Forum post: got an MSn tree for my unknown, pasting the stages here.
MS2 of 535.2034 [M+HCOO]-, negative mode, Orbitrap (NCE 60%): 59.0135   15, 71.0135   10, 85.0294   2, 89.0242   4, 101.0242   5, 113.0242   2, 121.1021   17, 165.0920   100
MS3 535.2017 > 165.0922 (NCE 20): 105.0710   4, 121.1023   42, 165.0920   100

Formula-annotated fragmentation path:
C23H35O14- -(C13H22O12)-> C10H13O2-
formula	C22H34O12
class	Organic oxygen compounds > Organooxygen compounds > Carbohydrates and carbohydrate conjugates
np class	Terpenoids / Monoterpenoids
smiles	CC1=C(C(=O)OC2OC(COC3OC(CO)C(O)C(O)C3O)C(O)C(O)C2O)C(C)(C)CC=C1
name	jasminoside R
